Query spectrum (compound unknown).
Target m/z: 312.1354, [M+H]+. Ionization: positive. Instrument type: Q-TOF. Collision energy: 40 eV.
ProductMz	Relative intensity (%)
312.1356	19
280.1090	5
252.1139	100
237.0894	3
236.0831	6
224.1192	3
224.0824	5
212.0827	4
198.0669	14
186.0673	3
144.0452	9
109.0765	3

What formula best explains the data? C17H17N3O3
Assigned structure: COC(=O)C1CCc2nnc(-c3cc4ccccc4o3)n2CC1
